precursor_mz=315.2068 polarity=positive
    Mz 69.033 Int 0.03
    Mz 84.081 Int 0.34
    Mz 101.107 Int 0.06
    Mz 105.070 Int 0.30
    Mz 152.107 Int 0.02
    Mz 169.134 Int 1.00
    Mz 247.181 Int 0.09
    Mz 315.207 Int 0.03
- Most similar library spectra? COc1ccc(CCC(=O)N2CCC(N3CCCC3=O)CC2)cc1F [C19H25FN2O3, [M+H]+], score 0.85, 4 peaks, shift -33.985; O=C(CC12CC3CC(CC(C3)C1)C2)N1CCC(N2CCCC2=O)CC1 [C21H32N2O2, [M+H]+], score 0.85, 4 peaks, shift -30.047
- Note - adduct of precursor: [M+H]+
- What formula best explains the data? C19H26N2O2
- Looking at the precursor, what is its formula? C19H27N2O2+
- What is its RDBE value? 8
- Elucidated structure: C1(C(=O)NC2CCN(C(=O)CC(C)c3ccccc3)CC2)CC1
- MS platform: Orbitrap ID-X
- Collision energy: NCE 30
